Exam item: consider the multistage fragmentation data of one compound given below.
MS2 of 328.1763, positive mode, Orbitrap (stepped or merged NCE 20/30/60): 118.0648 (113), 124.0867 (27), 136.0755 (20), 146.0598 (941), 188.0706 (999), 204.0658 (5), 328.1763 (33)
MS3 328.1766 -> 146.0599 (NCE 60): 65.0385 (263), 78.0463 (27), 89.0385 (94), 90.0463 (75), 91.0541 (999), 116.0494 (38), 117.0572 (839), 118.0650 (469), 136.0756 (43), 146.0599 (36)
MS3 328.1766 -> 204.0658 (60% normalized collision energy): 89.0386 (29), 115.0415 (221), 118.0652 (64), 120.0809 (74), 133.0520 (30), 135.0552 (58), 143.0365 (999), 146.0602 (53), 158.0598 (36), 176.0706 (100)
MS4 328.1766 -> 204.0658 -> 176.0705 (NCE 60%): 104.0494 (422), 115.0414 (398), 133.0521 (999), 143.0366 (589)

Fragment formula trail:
C17H22N5O2+ -(C8H14N4O)-> C9H8NO+
PRECURSOR_TYPE: [M+H]+
Which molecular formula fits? C17H21N5O2
What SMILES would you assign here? C(C)(=O)N1CCc2cc(C(=O)NC(C)c3n[nH]c(CC)n3)ccc21
